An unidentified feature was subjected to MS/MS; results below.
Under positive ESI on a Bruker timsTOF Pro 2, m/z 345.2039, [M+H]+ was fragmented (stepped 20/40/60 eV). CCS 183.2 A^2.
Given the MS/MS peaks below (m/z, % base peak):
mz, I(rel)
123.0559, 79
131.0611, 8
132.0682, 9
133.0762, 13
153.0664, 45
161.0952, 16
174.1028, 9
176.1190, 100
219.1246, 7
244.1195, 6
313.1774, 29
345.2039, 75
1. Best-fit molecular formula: C17H24N6O2
2. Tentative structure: COCc1nn(C)cc1C(=O)N1CCCC1c1ccc(N(C)C)nn1
